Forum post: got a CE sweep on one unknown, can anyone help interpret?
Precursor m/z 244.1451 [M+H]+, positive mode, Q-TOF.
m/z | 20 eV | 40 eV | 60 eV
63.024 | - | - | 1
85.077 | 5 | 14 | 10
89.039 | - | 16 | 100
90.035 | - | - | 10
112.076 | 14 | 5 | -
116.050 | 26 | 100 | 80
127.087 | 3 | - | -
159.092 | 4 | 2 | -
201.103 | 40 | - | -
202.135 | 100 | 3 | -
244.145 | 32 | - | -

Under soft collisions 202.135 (C12H16N3+) leads; under hard collisions 89.039 (C7H5+) leads.
Note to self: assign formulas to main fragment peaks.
202.135 C12H16N3+, 201.103 C12H13N2O+, 116.050 C8H6N+, 112.076 C6H10NO+, 89.039 C7H5+, 85.077 C4H9N2+
Anyone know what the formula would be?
C14H17N3O
2D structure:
CC(=O)N1CCN(Cc2cccc(C#N)c2)CC1
